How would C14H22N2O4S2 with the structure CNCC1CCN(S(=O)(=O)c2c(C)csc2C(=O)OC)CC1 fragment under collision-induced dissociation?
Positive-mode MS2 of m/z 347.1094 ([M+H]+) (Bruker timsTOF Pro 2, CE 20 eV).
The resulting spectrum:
productMz = [347.1100,316.0679,218.9786,315.0839]
rel = [100,98,30,22]
ion = ["C14H23N2O4S2+","C13H18NO4S2+","C7H7O4S2+","C13H19N2O3S2+"]
